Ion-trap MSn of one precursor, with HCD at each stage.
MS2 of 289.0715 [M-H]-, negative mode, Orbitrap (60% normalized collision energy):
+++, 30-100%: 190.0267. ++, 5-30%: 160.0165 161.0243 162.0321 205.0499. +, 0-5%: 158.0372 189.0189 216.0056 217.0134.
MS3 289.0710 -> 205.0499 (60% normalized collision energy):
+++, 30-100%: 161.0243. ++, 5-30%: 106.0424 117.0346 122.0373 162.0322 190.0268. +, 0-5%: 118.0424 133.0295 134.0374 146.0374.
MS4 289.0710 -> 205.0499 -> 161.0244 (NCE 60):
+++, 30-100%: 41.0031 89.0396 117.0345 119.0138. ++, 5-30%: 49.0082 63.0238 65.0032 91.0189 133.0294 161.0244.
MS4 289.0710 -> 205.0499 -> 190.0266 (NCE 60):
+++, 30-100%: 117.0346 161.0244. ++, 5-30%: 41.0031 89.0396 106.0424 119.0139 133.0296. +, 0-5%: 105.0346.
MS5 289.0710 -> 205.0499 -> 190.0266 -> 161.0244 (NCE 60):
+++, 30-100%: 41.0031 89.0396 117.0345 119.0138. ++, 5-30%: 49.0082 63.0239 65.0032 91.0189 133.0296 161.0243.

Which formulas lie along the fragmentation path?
C15H13O6- -(C4H4O2)-> C11H9O4- -(C2H4O)-> C9H5O3-
C15H13O6- -(C4H4O2)-> C11H9O4- -(CH3)-> C10H6O4- -(CHO)-> C9H5O3-
- MolecularFormula: C15H14O6
- Structure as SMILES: O=C1CC(C)(O)Oc2cc3cc(O)cc(OC)c3c(O)c21
- Name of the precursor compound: O8-Demethylfonsecin B
